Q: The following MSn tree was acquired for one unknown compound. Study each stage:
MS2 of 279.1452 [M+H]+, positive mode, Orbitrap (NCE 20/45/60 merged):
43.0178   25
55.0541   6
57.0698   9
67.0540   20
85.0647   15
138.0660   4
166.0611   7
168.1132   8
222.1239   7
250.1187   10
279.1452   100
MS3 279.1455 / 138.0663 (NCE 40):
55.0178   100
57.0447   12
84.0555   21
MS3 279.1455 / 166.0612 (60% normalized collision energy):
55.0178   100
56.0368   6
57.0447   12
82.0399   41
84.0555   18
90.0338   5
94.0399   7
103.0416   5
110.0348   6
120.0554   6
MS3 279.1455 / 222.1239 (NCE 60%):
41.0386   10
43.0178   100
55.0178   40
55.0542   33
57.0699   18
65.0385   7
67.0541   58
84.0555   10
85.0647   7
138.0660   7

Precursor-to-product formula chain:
C13H19N4O3+, minus C7H11NO2 gives C6H8N3O+
C13H19N4O3+, minus C6H11NO gives C7H8N3O2+
C13H19N4O3+, minus C2H3NO gives C11H16N3O2+
{"formula": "C13H18N4O3", "smiles": "O=C1CC(C(=O)Nc2cnn(CC3CCCO3)c2)CN1"}
